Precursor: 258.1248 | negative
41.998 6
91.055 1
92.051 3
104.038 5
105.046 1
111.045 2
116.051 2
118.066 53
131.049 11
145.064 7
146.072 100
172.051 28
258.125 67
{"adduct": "[M-H]-", "candidate_formulas": "C14H17N3O2 (0.0 ppm), C6H19ClFN7O (-1.1 ppm), C11H21ClF3N (+2.4 ppm), C7H17N9S (-2.6 ppm); 7 CHNOPSFCl formulas within 5 ppm", "formula": "C14H17N3O2", "rdbe": "8", "smiles": "Cc1[nH]nc2cc(NC(=O)C3CCOCC3)ccc12", "instrument": "Orbitrap ID-X, MSn scans merged into one pseudo-MS2", "collision_energy": "merged NCE 20/40/45/60"}
